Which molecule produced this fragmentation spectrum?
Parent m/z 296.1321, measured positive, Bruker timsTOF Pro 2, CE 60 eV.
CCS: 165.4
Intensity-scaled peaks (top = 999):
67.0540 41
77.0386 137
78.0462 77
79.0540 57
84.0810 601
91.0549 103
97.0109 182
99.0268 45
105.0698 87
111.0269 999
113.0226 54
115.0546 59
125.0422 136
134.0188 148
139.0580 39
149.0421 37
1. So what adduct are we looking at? [M+H]+
2. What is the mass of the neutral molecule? 295.1242
3. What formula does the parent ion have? C15H22NO3S+
4. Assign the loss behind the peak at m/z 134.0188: C7H16NO3
5. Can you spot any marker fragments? 84.0810 = tetrahydropyridinium (piperidine type)
6. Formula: C15H21NO3S
7. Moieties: carboxylic acid, amide, piperidine, thiophene
8. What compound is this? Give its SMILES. Cc1ccc(CCCC(=O)N2CCCCC2C(=O)O)s1
9. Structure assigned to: 1-[4-(5-methylthiophen-2-yl)butanoyl]piperidine-2-carboxylic acid
